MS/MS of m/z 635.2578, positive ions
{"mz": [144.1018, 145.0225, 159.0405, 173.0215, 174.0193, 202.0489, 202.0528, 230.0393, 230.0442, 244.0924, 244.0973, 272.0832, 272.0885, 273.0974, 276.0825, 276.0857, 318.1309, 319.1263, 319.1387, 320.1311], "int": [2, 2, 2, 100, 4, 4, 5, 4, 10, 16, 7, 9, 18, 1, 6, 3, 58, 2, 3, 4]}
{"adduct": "[2M+H]+", "neutral_mass": "317.1239", "formula": "C15H18F3NO3", "fragments": "318.1309 C15H19F3NO3+", "smiles": "c1(C(F)(F)F)ccc(C(=O)N(CC(=O)OCC)C(C)C)cc1", "instrument": "Bruker timsTOF Pro 2", "collision_energy": "stepped 20/40/60 eV", "ccs": "240.2"}
